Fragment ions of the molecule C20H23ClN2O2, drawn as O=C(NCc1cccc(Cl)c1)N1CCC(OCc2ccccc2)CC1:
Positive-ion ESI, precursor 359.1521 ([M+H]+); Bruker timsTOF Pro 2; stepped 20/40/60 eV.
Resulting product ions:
> 30 %:
91.0547 [C7H7+]
5–30 %:
251.0952 [C13H16ClN2O+] / 192.1388 [C12H18NO+] / 174.1282 [C12H16N+] / 128.0712 [C6H10NO2+] / 100.0762 [C5H10NO+] / 84.0808 [C5H10N+]
≤ 5 %:
359.1523 [C20H24ClN2O2+] / 125.0157 [C7H6Cl+] / 82.0653 [C5H8N+] / 65.0387 [C5H5+]
CCS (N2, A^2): 188.3
